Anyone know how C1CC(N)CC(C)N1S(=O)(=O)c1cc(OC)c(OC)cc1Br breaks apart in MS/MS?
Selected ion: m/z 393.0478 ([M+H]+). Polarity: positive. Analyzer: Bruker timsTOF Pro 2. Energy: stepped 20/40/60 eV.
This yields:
abundant (above 30% of base peak): [376.022 [C14H19BrNO4S+] 278.933 [C8H8BrO4S+] 214.971 [C8H8BrO2+]]
less abundant (5-30%): [393.048 [C14H22BrN2O4S+] 307.959 [C9H11BrNO4S+] 230.966 202.971 [C7H8BrO2+] 108.057 [C7H8O+]]
Collision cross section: 181.1
